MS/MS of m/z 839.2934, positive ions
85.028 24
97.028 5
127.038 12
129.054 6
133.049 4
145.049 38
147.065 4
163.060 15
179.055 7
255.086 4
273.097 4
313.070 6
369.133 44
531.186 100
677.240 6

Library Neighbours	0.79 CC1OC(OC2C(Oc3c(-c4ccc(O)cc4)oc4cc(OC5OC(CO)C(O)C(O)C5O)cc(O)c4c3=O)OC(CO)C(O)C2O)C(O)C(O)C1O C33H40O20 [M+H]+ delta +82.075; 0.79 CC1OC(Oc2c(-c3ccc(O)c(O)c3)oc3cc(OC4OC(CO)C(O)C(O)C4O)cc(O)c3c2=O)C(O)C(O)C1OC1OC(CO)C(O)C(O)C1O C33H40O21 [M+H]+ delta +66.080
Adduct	[M+H]+
Formula	C39H50O20
Class	Flavonoids
Np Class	Shikimates and Phenylpropanoids / Flavonoids
Smiles	COc1ccc(-c2oc3c(CC=C(C)C)c(OC4OC(CO)C(O)C(O)C4O)cc(O)c3c(=O)c2OC2OC(C)C(O)C(OC3OC(CO)C(O)C(O)C3O)C2O)cc1
Name	Epimedin A1
Main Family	Berberidaceae
Instrument	Orbitrap ID-X
Collision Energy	NCE 15%
